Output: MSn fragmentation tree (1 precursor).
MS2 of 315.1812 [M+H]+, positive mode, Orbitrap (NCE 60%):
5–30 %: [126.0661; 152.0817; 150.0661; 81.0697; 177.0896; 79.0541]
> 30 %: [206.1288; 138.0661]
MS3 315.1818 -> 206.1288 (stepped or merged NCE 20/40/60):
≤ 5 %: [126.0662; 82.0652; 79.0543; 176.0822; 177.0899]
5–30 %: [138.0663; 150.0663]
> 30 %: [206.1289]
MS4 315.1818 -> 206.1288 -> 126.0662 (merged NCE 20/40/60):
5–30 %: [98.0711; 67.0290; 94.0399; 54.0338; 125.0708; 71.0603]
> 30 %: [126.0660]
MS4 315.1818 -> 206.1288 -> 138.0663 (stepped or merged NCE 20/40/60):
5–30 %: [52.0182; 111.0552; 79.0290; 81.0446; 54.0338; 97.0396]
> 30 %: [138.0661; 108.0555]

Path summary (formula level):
C17H23N4O2+ -(C6H7NO)-> C11H16N3O+ -(C6H8)-> C5H8N3O+
C17H23N4O2+ -(C6H7NO)-> C11H16N3O+ -(C5H8)-> C6H8N3O+
formula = C17H22N4O2
smiles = COc1nccnc1N1CCC(COc2ncccc2C)CC1
name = 2-methoxy-3-(4-{[(3-methylpyridin-2-yl)oxy]methyl}piperidin-1-yl)pyrazine
